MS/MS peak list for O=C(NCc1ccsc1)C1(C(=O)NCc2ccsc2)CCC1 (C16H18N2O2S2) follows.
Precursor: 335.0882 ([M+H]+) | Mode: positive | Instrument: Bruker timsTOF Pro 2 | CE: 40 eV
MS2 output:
97.0109 = 100 [C5H5S+];
99.0070 = 6;
160.0344 = 9;
190.9969 = 2;
193.0142 = 8
Collision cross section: 182.7
